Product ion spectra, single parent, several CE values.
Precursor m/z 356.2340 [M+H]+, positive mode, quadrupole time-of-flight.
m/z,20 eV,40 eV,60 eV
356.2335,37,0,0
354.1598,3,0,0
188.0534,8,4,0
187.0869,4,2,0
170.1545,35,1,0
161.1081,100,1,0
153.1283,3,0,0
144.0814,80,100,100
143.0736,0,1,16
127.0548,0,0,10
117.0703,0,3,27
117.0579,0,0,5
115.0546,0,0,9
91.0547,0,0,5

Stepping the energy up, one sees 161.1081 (C10H13N2+) lose its lead to 144.0814 (C10H10N+).
formula	C21H29N3O2
smiles	O=C(NCCc1cccc2[nH]ccc12)NC1CCC2(CCOCC2)CC1
name	3-[2-(1H-indol-4-yl)ethyl]-1-{3-oxaspiro[5.5]undecan-9-yl}urea
